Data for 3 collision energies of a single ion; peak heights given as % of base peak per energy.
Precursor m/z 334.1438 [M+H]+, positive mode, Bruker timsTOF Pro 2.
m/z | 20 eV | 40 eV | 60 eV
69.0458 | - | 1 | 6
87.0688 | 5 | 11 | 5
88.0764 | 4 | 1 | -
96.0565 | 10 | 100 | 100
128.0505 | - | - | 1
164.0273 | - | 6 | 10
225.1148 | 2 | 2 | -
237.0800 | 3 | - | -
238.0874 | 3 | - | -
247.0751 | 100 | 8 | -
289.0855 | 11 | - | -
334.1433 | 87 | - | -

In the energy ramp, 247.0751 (C12H12ClN4+) starts as the base peak and 96.0565 (C4H6N3+) ends as it.
Top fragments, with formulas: 289.0855 C14H14ClN4O+, 247.0751 C12H12ClN4+, 96.0565 C4H6N3+
Determine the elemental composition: C16H20ClN5O
Proposed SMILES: c1(Cl)ccc2c(c1)C(CC(=O)N(C)C)CN2Cc1cnn(C)n1
What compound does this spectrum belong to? 2-{5-chloro-1-[(2-methyl-2H-1,2,3-triazol-4-yl)methyl]-2,3-dihydro-1H-indol-3-yl}-N,N-dimethylacetamide
